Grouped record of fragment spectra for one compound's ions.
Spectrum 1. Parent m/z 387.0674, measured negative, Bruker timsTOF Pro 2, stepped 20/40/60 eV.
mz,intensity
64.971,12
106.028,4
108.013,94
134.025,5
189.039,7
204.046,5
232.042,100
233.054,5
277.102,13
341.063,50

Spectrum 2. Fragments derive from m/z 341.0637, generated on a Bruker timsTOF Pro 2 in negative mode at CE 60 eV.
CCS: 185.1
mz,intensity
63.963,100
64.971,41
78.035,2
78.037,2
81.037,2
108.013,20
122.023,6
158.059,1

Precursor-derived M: 342.0692 from 387.0674 as [M+HCOO]-, 342.0710 from 341.0637 as [M-H]-.
Deduce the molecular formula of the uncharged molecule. C14H18N2O4S2
What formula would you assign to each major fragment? from the [M+HCOO]- precursor, 341.063 C14H17N2O4S2-; 232.042 C12H10NO2S-; 134.025 C7H4NO2-; 108.013 C2H6NO2S-; 64.971 HO2S-
Compound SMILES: Cc1ccc(CNC(=O)c2cc(S(=O)(=O)N(C)C)oc2C)s1
Assigned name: 5-(dimethylsulfamoyl)-2-methyl-N-[(5-methylthiophen-2-yl)methyl]furan-3-carboxamide
